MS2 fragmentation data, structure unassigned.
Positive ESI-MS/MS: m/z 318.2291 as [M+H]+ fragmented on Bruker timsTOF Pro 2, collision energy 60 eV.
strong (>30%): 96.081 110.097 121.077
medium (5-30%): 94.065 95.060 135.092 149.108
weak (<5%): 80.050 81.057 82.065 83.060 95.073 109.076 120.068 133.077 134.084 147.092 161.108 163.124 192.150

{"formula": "C17H27N5O", "smiles": "CN(CCC#N)C(=O)CCN1CCCC(Cc2nccn2C)C1", "name": "N-(2-cyanoethyl)-N-methyl-3-{3-[(1-methyl-1H-imidazol-2-yl)methyl]piperidin-1-yl}propanamide"}
